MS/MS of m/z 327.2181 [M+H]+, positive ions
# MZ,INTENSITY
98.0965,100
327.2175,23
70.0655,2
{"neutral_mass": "326.2107", "formula": "C19H26N4O", "rdbe": "9", "smiles": "Cc1cc(C#N)ccc1C(=O)N1CCN(C2CCCN(C)C2)CC1", "instrument": "Bruker timsTOF Pro 2", "collision_energy": "20 eV", "ccs": "184.4"}
